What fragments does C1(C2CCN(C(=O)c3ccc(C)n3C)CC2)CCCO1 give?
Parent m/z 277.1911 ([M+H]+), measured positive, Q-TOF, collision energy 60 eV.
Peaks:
dominant (30-100%): 122.0606 [C7H8NO+] | intermediate (5-30%): 77.0390 [C6H5+],93.0579 [C6H7N+],94.0658 [C6H8N+] | minor (0-5%): 78.0347 [C5H4N+]
CCS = 167.7
